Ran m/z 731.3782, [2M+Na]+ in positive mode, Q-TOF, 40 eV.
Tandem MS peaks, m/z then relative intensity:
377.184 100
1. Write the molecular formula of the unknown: C21H26N2O3
2. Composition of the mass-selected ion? C42H52N4NaO6+
3. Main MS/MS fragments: 377.184 C21H26N2NaO3+
